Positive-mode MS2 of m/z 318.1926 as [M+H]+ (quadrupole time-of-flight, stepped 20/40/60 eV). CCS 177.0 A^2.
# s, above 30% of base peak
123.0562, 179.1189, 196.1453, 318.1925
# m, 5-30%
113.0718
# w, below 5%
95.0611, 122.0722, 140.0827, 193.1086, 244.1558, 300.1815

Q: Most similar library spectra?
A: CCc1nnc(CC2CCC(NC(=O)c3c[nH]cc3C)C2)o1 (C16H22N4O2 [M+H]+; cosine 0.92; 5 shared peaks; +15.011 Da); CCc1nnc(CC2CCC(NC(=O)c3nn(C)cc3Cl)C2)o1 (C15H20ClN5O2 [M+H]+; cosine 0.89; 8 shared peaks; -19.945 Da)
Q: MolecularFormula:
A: C16H23N5O2
Q: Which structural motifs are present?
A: amide; pyrazole
Q: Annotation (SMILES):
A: CCc1nnc(CC2CCC(NC(=O)c3n[nH]c(C)c3C)C2)o1
